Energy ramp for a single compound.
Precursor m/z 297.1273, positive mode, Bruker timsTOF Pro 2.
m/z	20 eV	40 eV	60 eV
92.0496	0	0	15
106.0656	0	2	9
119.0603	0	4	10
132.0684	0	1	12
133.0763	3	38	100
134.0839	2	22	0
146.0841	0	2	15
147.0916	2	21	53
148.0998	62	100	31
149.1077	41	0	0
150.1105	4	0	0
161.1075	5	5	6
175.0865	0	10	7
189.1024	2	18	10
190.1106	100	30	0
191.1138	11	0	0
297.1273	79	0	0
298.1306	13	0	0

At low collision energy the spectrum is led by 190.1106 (C11H14N2O+); at high energy, 133.0763 (C8H9N2+) takes over.
Fragmented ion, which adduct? [M+H]+
Annotate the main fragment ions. 190.1106 C11H14N2O+; 189.1024 C11H13N2O+; 149.1077 C9H13N2+; 148.0998 C9H12N2+; 147.0916 C9H11N2+; 146.0841 C9H10N2+; 134.0839 C8H10N2+; 133.0763 C8H9N2+
Proposed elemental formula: C14H20N2O3S
Which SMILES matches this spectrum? CCCS(=O)(=O)CC(=O)N1CCN(C)c2ccccc21
